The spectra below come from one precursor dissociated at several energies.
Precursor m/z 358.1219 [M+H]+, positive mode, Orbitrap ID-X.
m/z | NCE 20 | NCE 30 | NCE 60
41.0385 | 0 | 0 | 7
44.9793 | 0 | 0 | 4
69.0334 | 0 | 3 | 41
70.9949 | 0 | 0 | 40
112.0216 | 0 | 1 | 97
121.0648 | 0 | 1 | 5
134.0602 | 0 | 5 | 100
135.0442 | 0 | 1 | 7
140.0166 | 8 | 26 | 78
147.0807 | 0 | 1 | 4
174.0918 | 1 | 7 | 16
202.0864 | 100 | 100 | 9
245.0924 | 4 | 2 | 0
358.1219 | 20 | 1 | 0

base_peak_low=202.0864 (C12H12NO2+); base_peak_high=134.0602 (C8H8NO+)
formula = C18H19N3O3S
smiles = COc1ccc(-c2nc(CCNC(=O)c3sc(C)nc3C)co2)cc1
